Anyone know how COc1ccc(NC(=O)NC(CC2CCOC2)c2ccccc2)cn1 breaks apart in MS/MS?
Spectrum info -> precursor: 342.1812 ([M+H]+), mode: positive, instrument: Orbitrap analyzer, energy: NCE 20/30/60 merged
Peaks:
```
- 342.181/20
- 168.077/76
- 157.101/51
- 151.050/100
- 137.035/15
- 136.027/38
- 129.070/71
- 110.047/22
```
